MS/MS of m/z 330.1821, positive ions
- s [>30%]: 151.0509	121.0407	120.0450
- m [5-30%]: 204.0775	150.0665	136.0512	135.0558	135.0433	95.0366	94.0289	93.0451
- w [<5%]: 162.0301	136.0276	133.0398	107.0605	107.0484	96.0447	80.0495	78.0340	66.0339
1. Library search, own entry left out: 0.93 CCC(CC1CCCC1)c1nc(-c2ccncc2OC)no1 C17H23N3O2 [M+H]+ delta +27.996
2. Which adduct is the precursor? [M+H]+
3. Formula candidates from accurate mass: C13H26F3N3OS (-0.1 ppm), C18H23N3O3 (+2.7 ppm), C13H29FNO5P (-5.8 ppm), C23H23NO (-9.5 ppm); 35 CHNOPSFCl formulas within 10 ppm
4. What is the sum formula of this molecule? C18H23N3O3
5. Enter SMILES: COc1cnccc1-c1noc(C2CC(O)(C3CCCCC3)C2)n1
6. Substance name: 1-cyclohexyl-3-[3-(3-methoxypyridin-4-yl)-1,2,4-oxadiazol-5-yl]cyclobutan-1-ol
7. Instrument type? Bruker timsTOF Pro 2
8. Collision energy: 60 eV
9. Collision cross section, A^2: 192.3
